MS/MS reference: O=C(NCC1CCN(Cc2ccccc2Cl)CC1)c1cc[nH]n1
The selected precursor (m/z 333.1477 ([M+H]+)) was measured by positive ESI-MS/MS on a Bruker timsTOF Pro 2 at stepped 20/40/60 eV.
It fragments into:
**30-100%** 125.0160 [C7H6Cl+] 333.1489 [C17H22ClN4O+]
**5-30%** 89.0393 [C7H5+] 222.1051 [C13H17ClN+]
**0-5%** 95.0248 [C4H3N2O+] 96.0815 [C6H10N+] 99.0003
CCS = 176.3
